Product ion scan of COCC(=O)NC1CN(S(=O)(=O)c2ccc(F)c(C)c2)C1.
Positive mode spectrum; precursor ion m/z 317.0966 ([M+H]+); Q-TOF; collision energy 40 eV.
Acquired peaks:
    mass: 83.0299; h: 5
    mass: 83.0609; h: 4
    mass: 109.0453; h: 100
    mass: 127.0559; h: 2
    mass: 137.0515; h: 16
    mass: 157.0121; h: 3
    mass: 173.0076; h: 41
Ion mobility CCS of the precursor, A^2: 168.4
